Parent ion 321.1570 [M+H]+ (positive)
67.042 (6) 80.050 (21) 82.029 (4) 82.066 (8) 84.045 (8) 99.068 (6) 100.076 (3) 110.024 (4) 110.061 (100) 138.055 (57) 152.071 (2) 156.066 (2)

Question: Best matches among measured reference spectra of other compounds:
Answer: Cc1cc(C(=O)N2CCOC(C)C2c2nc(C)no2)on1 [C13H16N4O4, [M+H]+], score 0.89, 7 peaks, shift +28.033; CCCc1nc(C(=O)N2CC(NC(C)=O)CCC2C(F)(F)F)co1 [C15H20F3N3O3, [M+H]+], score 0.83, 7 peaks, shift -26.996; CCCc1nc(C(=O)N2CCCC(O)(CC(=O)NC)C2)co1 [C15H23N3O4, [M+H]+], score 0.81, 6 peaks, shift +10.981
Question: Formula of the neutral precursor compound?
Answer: C15H20N4O4
Question: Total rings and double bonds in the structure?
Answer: 8
Question: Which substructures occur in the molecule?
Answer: amide, morpholine
Question: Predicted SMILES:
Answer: CCCc1nc(C(=O)N2CCOC(C)C2c2nc(C)no2)co1
Question: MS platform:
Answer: Bruker timsTOF Pro 2
Question: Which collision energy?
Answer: 60 eV
